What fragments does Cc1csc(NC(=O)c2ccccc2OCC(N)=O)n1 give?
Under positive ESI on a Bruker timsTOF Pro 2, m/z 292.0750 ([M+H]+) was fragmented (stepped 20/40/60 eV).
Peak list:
121.0289 [100%] "C7H5O2+",
115.0329 [24%] "C4H7N2S+",
178.0504 [23%] "C9H8NO3+",
292.0759 [16%] "C13H14N3O3S+",
150.0553 [16%] "C8H8NO2+",
93.0338 [11%] "C6H5O+",
65.0389 [3%] "C5H5+",
127.0329 [2%]
